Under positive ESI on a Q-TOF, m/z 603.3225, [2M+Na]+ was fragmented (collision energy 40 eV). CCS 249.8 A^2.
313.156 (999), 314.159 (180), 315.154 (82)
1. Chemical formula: C13H26N2O3S
2. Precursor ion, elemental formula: C26H52N4NaO6S2+
